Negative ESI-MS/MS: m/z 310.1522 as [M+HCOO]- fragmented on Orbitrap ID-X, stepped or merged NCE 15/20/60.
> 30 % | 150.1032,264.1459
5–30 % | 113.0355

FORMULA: C12H19N5O2
PRECURSOR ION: C13H20N5O4-
FRAGMENTS: 264.1459 C12H18N5O2-; 150.1032 C8H12N3-; 113.0355 C4H5N2O2-
NEUTRAL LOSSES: CH2O2 (formic acid from the adduct) to 264.1459
GROUPS: amide, urea, piperidine, imidazole
NAME: 1-{2-[4-(1H-imidazol-4-yl)piperidin-1-yl]-2-oxoethyl}-3-methylurea
SMILES: CNC(=O)NCC(=O)N1CCC(c2cnc[nH]2)CC1
